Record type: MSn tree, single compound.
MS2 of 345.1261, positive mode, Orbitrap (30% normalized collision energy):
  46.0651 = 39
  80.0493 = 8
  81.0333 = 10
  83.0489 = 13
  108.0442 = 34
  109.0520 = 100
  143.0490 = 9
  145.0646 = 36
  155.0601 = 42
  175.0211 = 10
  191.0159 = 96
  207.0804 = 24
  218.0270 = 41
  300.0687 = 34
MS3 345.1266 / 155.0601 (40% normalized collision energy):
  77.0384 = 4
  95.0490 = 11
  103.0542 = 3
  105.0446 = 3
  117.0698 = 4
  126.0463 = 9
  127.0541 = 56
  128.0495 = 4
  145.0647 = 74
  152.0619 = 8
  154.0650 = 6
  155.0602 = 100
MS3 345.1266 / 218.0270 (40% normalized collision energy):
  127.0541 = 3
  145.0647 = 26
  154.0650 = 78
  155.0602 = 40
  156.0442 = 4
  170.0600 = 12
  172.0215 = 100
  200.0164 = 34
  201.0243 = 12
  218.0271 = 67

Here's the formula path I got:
C18H21N2O3S+, minus C7H13NO gives C11H8NO2S+
ADDUCT	[M+H]+
FORMULA	C18H20N2O3S
SMILES	N(C)(C)C(CNS(=O)(=O)c1ccc2ccccc2c1)c1ccco1
